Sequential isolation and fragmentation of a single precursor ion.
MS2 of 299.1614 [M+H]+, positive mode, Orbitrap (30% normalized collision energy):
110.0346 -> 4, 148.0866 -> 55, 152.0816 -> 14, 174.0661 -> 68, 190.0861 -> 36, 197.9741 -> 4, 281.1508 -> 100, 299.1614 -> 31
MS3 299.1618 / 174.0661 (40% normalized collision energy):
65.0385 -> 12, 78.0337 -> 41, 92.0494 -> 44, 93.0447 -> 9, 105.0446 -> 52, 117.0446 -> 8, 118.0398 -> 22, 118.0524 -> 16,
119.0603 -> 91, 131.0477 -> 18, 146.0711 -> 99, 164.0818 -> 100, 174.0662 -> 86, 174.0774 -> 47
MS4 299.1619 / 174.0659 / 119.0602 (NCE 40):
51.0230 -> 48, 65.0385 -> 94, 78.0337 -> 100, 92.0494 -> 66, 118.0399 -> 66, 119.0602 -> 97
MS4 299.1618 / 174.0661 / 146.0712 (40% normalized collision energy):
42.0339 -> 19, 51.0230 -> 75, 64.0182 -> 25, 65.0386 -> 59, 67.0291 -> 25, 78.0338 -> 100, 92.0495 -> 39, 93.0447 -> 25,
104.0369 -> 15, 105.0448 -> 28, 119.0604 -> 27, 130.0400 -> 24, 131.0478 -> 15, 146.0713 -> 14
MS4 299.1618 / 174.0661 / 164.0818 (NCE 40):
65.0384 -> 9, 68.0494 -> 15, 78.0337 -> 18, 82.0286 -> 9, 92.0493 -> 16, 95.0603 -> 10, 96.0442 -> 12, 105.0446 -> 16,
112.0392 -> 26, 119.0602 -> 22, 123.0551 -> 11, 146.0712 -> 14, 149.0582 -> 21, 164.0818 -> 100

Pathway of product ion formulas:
C15H19N6O+, minus C6H11N3 gives C9H8N3O+, minus C2HNO gives C7H7N2+
C15H19N6O+, minus C6H11N3 gives C9H8N3O+, minus CO gives C8H8N3+
Molecular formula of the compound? C15H18N6O. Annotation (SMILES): c1nc2c(cc1C(=O)Nc1cc(C(C)C)[nH]n1)c(C)nn2C.
